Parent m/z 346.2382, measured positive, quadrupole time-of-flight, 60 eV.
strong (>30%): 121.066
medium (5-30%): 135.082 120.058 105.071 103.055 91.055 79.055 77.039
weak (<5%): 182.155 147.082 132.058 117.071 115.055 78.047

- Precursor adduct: [M+H]+
- Give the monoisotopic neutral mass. 345.2304
- Determine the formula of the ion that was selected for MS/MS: C21H32NO3+
- Precursor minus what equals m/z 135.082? C12H21NO2
- Formula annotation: C21H31NO3
- Proposed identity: N-[3-hydroxy-1-(4-methoxyphenyl)propyl]-decahydronaphthalene-1-carboxamide
- Top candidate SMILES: c1cc(OC)ccc1C(CCO)NC(=O)C1CCCC2CCCCC21
